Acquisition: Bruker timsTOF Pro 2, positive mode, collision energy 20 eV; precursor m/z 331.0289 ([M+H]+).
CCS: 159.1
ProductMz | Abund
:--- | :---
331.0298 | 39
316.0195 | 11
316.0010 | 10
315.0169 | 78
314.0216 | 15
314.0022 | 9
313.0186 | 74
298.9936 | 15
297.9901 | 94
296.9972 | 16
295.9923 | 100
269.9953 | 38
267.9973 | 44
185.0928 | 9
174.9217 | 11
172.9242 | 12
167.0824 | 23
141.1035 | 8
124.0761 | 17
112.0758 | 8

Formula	C12H15BrN2O4
Smiles	NC(=O)CC1(O)CCCN(C(=O)c2occc2Br)C1
